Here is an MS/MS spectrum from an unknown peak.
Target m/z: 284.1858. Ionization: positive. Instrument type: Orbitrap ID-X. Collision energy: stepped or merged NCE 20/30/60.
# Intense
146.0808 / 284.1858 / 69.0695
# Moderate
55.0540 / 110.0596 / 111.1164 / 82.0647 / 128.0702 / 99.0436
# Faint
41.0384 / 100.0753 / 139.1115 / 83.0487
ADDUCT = [M+H]+
FORMULA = C15H25NO4
SMILES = O=C(CC1CCCCCC1)N1CCC(O)(C(=O)O)CC1
NAME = 1-(2-cycloheptylacetyl)-4-hydroxypiperidine-4-carboxylic acid
